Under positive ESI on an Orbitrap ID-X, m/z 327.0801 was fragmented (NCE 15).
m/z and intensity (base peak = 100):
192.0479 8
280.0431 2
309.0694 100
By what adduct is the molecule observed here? [M+H]+
Exact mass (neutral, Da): 326.0725
Which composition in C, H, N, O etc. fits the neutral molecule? C17H14N2O3S
Product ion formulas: 309.0694 C17H13N2O2S+, 192.0479 C10H10NOS+
Which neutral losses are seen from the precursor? H2O (water) to 309.0694
Structural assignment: OC(CNc1nc2ccccc2o1)c1ccc(-c2ccco2)s1
